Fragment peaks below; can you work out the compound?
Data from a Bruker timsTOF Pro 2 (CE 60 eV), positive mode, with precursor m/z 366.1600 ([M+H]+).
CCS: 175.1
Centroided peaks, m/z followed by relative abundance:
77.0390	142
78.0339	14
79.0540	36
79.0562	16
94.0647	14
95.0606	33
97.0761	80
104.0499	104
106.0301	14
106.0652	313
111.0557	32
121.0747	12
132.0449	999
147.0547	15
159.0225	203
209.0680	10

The [M+H]+ assignment implies a neutral mass of 366.1600 - 1.0073 = 365.1527 Da.
71 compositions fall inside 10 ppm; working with C16H23N5O3S (+1.5 ppm; RDBE 8).
Which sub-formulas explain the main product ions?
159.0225 C5H7N2O2S+, loss of C11H17N3O
132.0449 C8H6NO+, loss of C8H18N4O2S
106.0652 C7H8N+, loss of C9H16N4O3S
104.0499 C7H6N+, loss of C9H18N4O3S
77.0390 C6H5+, loss of C10H19N5O3S; phenyl
Putative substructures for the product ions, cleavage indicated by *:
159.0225 *n1nc(C)c(S(*)(=O)=O)c1C
132.0449 *Cc1cccc(NC(*)=O)c1
77.0390 *c1cccc(*)c1
Conclusion: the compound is Cc1nn(C(C)C)c(C)c1S(=O)(=O)NCc1cccc(NC(N)=O)c1, formula C16H23N5O3S.
